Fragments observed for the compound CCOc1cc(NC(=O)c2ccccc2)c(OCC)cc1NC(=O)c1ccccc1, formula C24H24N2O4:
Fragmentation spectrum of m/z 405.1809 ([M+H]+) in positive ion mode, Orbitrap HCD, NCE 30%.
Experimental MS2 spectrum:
105.033 | 100.0; 283.144 | 5.9; 300.146 | 5.1; 254.104 | 4.2; 179.081 | 4.1; 95.049 | 2.5
